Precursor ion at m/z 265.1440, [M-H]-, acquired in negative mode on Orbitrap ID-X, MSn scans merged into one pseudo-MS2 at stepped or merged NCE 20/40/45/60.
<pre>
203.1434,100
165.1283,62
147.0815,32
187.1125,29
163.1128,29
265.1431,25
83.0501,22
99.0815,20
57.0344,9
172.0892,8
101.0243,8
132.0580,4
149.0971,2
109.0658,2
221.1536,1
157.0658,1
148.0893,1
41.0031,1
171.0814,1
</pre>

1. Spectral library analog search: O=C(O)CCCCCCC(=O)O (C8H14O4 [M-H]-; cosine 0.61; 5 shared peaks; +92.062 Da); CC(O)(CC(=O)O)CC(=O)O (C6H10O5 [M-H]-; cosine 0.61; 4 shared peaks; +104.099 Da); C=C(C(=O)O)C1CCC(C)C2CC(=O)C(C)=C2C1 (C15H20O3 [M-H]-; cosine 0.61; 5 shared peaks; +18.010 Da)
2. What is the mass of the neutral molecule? 266.1518
3. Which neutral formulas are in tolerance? C9H23N4O3P (+1.9 ppm), C15H22O4 (-2.0 ppm), C16H23FS (+3.1 ppm), C8H22N6O2S (-4.6 ppm); 7 CHNOPSFCl formulas within 5 ppm
4. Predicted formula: C15H22O4
5. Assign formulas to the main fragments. 203.1434 C14H19O-, 187.1125 C13H15O-, 165.1283 C11H17O-, 163.1128 C11H15O-, 147.0815 C10H11O-
6. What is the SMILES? CC1C(=O)CC2C3C(O)CC(C(=O)O)C12CC3(C)C
